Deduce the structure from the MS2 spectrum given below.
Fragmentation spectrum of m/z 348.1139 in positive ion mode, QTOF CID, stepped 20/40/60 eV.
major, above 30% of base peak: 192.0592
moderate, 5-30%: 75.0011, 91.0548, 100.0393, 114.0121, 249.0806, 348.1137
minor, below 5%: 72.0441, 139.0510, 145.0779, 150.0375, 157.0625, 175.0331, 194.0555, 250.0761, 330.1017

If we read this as [M+H]+, the neutral should be 348.1139 - 1.0073 = 347.1066 Da.
The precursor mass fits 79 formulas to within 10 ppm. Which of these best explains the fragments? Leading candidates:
C13H22N3O4PS -0.7 ppm, 100%
C12H18FN5O4S +0.8 ppm, 100%
C11H16F2N7O2P -1.4 ppm, 100%
C15H17N5O3S +4.1 ppm, 100%
Result: C15H17N5O3S (+4.1 ppm, RDBE 10). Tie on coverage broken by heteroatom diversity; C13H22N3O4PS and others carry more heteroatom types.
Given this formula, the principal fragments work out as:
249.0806 C11H13N4OS+, loss of C4H5NO2
192.0592 C9H10N3S+, loss of C6H8N2O3
114.0121 C3H4N3S+, loss of C12H14N2O3
100.0393 C4H6NO2+, loss of C11H12N4OS
91.0548 C7H7+, loss of C8H11N5O3S; benzyl/tropylium
Match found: C15H17N5O3S / c1ccccc1Cc1nnc(NC(=O)CNC(=O)CNC(C)=O)s1
